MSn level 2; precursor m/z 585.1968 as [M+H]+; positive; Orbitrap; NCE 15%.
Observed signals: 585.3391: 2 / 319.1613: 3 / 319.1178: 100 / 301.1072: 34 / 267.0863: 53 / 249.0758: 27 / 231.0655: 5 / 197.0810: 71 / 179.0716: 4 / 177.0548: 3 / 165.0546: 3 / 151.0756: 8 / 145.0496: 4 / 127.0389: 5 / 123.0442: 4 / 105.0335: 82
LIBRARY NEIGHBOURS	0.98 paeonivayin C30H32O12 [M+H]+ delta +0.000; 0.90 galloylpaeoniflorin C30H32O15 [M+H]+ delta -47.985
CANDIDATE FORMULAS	C30H32O12 (+0.3 ppm), C22H36N2O14S (+1.4 ppm), C17H38Cl2N8O8S (-2.6 ppm), C25H42Cl2N2O5S2 (-2.9 ppm), C31H31ClF6O2 (-3.7 ppm); 366 CHNOPSFCl formulas within 5 ppm
FORMULA	C30H32O12
FRAGMENTS	319.1178 C17H19O6+; 301.1072 C17H17O5+; 267.0863 C13H15O6+; 249.0758 C13H13O5+; 197.0810 C10H13O4+; 151.0756 C9H11O2+; 127.0389 C6H7O3+; 105.0335 C7H5O+
NAME	Benzoylpaeoniflorin
SMILES	CC12CC3(O)OC(O1)C1(COC(=O)c4ccccc4)C3CC21OC1OC(COC(=O)c2ccccc2)C(O)C(O)C1O
